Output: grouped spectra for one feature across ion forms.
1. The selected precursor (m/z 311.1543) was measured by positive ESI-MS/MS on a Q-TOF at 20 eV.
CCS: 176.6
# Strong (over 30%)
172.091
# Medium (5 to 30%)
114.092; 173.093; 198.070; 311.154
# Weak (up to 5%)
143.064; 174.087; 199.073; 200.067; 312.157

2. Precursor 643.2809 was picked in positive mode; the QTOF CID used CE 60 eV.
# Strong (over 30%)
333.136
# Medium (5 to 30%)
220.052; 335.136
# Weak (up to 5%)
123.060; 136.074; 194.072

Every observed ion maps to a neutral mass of 310.1470 from 311.1543 as [M+H]+, 310.1458 from 643.2809 as [2M+Na]+.
{"formula": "C14H22N4O2S", "fragments": "from the [2M+Na]+ precursor, 333.136 C14H22N4NaO2S+; 220.052 C8H11N3NaOS+; 194.072 C7H13N3NaS+; 136.074 C6H11NNaO+", "smiles": "CC(C)(C)c1nnc(CNC(=O)NC2CC3CCC2O3)s1", "name": "3-[(5-tert-butyl-1,3,4-thiadiazol-2-yl)methyl]-1-{7-oxabicyclo[2.2.1]heptan-2-yl}urea"}
